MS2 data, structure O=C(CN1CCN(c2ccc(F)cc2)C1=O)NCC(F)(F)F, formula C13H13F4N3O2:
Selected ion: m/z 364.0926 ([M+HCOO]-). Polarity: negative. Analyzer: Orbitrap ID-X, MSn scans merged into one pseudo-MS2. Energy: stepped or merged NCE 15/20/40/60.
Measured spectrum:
large: 318.087
medium: 41.998,68.996,76.000,82.030,103.995,124.001,161.017,161.053,179.062,180.015,181.023,181.059,193.078,207.039,298.081
